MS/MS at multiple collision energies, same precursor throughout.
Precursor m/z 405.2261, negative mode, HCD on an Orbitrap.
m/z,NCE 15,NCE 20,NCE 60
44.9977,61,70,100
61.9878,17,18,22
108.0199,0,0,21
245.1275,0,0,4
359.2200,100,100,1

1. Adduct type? [M+HCOO]-
2. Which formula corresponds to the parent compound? C18H28N6O2
3. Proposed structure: Cn1cc(C(=O)Nc2cnn(CCN3CCOCC3)c2)c(C(C)(C)C)n1
